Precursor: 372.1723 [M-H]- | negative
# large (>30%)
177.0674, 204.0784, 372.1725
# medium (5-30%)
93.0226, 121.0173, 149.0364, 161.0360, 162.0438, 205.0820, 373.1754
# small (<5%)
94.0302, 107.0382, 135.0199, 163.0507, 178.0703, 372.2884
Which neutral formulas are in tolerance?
C15H25ClFN7O (+0.7 ppm), C23H23N3O2 (+1.5 ppm), C18H23F4N3O (+5.0 ppm), C13H27N9S2 (-9.4 ppm); 68 CHNOPSFCl formulas within 10 ppm
Which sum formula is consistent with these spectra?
C23H23N3O2
Assign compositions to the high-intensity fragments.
204.0784 C10H10N3O2-, 177.0674 C9H9N2O2-, 149.0364 C7H5N2O2-, 121.0173 C6H3NO2-, 93.0226 C5H3NO-
Deduced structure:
O=C(c1ccc(O)nc1)N1CCN(C(c2ccccc2)c2ccccc2)CC1
Instrument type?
Bruker timsTOF Pro 2
Collision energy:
20/40/60 eV combined
CCS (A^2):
207.3
